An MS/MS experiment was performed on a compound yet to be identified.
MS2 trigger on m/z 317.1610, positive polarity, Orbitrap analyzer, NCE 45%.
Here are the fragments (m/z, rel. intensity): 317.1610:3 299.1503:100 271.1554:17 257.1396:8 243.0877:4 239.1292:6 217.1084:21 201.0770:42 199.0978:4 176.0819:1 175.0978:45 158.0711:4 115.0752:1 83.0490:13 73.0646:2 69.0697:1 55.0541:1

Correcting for [M+H]+, the parent compound comes out at 317.1610 - 1.0073 = 316.1537 Da.
A 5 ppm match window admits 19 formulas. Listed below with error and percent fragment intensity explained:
C16H20N4O3 +0.6 ppm, 100%
C16H28O2S2 +2.1 ppm, 78%
C12H24F3N2O2P +3.1 ppm, 78%
C10H21N8O2P +3.8 ppm, 83%
Going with C16H20N4O3 here - most fragments fit it, +0.6 ppm off, RDBE 9.
Explained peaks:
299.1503 C16H19N4O2+, loss of water (H2O)
271.1554 C15H19N4O+, loss of formic acid (or H2O + CO) (CH2O2)
217.1084 C11H13N4O+, loss of C5H8O2
201.0770 C10H9N4O+, loss of C6H12O2
175.0978 C9H11N4+, loss of C7H10O3
Best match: Cn1cnnc1-c1cccc(NC(=O)CC(C)(C)CC(=O)O)c1 [C16H20N4O3]
